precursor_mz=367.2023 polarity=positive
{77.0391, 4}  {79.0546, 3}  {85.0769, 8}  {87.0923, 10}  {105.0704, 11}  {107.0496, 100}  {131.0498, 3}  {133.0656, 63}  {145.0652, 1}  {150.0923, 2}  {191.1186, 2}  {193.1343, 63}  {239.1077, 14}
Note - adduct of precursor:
[M+H]+
Which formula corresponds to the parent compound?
C22H26N2O3
What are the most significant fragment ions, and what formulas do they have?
193.1343 C11H17N2O+; 133.0656 C9H9O+; 131.0498 C9H7O+; 107.0496 C7H7O+; 105.0704 C8H9+; 87.0923 C4H11N2+; 85.0769 C4H9N2+; 77.0391 C6H5+
Report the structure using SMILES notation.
O=C(CC1CCOc2ccccc21)N1CCN(Cc2cccc(O)c2)CC1
MS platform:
Bruker timsTOF Pro 2
CE:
40 eV
Collision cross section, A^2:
186.8
